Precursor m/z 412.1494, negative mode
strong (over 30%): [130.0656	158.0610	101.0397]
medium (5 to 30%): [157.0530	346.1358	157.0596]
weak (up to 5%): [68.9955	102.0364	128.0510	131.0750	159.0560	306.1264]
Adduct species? [M+HCOO]-
What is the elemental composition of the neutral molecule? C18H20F3N3O2
SMILES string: Cn1cc(C(=O)NC2CCCN(CC(F)(F)F)C2)c2ccccc2c1=O
MS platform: Bruker timsTOF Pro 2
Energy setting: 60 eV
CCS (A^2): 196.6
